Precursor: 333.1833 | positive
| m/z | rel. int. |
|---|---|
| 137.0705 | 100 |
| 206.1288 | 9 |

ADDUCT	[M+H]+
CANDIDATE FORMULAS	C16H21FN6O (-0.2 ppm), C18H24F4O (-0.9 ppm), C21H23F3 (+2.5 ppm), C15H25F5O2 (-4.4 ppm), C13H27F3N2O2S (+4.5 ppm); 17 CHNOPSFCl formulas within 5 ppm
FORMULA	C16H21FN6O
FRAGMENTS	206.1288 C11H16N3O+, 137.0705 C7H9N2O+
SMILES	Cc1ncnc(N2CCN(C(=O)c3c(C)nn(C)c3C)CC2)c1F
INSTRUMENT	Orbitrap ID-X
COLLISION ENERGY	60% (normalized)
